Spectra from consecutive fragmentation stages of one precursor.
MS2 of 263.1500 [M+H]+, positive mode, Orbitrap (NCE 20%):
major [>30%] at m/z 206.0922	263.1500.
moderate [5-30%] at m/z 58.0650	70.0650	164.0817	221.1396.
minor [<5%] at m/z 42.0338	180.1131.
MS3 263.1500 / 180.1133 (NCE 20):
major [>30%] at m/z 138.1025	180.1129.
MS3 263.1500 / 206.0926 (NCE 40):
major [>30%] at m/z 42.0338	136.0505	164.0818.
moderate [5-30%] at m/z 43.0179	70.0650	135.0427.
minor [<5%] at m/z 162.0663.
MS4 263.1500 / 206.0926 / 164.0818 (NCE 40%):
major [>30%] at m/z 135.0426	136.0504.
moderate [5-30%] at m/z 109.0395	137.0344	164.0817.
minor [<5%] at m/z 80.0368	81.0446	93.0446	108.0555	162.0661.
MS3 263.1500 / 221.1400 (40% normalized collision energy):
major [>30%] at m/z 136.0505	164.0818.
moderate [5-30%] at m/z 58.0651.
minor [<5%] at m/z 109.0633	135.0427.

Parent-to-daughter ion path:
C13H19N4O2+, minus C4H5NO gives C9H14N3O+
C13H19N4O2+, minus C3H7N gives C10H12N3O2+, minus C2H2O gives C8H10N3O+
C13H19N4O2+, minus C2H2O gives C11H17N4O+
FORMULA: C13H18N4O2
SMILES: CCN(C(C)=O)c1ccc(NC(=O)NC2CC2)cn1
